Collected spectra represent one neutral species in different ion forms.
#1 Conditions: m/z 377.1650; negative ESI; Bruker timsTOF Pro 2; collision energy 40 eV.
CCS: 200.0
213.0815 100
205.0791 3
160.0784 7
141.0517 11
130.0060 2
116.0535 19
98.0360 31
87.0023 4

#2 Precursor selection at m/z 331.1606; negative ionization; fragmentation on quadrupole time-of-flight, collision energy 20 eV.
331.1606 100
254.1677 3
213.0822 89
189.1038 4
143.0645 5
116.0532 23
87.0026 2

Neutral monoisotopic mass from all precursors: 332.1668 from 377.1650 as [M+HCOO]-; 332.1679 from 331.1606 as [M-H]-.
Formula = C17H24N4OS
Fragments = from the [M-H]- precursor, 213.0822 C8H13N4OS-, 189.1038 C11H13N2O-, 143.0645 C6H11N2S-
Smiles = Cc1ccccc1CCNC(=O)NCc1nnc(C(C)(C)C)s1
